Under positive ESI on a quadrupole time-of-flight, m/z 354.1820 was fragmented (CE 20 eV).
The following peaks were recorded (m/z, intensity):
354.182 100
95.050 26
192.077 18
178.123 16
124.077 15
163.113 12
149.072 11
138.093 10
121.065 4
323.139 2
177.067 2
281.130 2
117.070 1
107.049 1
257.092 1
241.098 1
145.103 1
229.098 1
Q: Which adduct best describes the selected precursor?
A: [M+H]+
Q: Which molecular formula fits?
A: C20H23N3O3
Q: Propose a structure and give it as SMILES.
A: Cc1ccc(C2CCCCCN2C(=O)c2cc(C)nc3onc(C)c23)o1
Q: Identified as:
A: 1-{3,6-dimethyl-[1,2]oxazolo[5,4-b]pyridine-4-carbonyl}-2-(5-methylfuran-2-yl)azepane
